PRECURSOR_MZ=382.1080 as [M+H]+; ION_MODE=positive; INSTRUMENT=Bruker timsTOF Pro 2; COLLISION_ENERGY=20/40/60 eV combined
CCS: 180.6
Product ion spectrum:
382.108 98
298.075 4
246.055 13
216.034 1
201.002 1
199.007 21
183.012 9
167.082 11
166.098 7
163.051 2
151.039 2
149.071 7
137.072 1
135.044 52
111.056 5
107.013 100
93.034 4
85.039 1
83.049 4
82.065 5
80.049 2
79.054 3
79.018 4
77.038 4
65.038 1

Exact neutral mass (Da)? 381.0995
Formula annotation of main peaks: 199.007 C8H7O4S+, 135.044 C8H7O2+, 107.013 C6H3O2+
Which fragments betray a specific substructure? 77.038 = phenyl
Composition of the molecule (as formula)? C16H19N3O6S
Report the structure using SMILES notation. c12cccc(S(=O)(=O)NCC3CCC(c4nc(C)no4)O3)c1OCCO2
